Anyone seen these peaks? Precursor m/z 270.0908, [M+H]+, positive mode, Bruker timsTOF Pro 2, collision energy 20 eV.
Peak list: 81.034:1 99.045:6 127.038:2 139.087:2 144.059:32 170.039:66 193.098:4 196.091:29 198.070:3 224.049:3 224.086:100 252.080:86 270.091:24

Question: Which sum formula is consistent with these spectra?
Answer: C11H15N3O3S
Question: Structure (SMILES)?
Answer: CCCc1nnc(NC(=O)C2CCC2C(=O)O)s1
Question: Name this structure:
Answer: rac-(1R,2R)-2-[(5-propyl-1,3,4-thiadiazol-2-yl)carbamoyl]cyclobutane-1-carboxylic acid
